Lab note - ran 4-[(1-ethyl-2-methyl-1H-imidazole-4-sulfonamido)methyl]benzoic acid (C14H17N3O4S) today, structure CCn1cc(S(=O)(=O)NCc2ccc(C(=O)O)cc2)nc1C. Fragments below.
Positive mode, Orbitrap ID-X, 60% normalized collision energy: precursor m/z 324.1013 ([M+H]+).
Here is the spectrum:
big peaks (30-100%): m/z 107.0488	135.0437
mid-size peaks (5-30%): m/z 56.0493
small peaks (0-5%): m/z 79.0539	89.0383	95.0488	109.0757	134.0598
